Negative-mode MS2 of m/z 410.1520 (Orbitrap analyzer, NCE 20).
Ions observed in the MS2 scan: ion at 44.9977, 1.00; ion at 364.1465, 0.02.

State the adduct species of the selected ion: [M+HCOO]-. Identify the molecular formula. C21H20FN3O2. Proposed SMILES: NC(=O)c1cn(CC(=O)N2CCCC2c2ccc(F)cc2)c2ccccc12.
